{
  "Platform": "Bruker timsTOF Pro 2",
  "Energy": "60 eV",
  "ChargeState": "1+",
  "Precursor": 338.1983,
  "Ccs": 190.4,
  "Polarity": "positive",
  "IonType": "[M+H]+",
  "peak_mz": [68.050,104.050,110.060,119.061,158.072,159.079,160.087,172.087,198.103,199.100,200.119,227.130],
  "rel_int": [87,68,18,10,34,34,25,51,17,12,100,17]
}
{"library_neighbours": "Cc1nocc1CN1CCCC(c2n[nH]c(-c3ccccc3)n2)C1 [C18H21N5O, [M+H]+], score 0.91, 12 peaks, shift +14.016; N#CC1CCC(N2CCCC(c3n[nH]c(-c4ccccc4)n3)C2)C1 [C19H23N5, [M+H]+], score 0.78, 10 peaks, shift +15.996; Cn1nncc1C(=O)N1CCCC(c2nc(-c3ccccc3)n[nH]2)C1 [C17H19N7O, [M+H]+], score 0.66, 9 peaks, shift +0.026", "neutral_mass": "337.1903", "formula": "C19H23N5O", "fragments": "200.119 C12H14N3+, 172.087 C10H10N3+, 160.087 C9H10N3+, 158.072 C9H8N3+, 68.050 C4H6N+", "smiles": "Cc1noc(C)c1CN1CCCC(c2n[nH]c(-c3ccccc3)n2)C1"}
